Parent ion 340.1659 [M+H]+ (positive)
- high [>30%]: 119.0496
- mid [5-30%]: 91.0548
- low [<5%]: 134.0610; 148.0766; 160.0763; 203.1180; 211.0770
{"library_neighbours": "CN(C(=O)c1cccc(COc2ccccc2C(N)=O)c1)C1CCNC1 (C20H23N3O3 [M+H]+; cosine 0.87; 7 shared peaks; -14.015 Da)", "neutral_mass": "339.1583", "formula": "C19H21N3O3", "groups": "amide, primary amine, benzene ring, pyrrolidine", "smiles": "C1CN(C(=O)c2cccc(COc3ccccc3C(N)=O)c2)CC1N", "instrument": "Bruker timsTOF Pro 2", "collision_energy": "40 eV", "ccs": "175.5"}
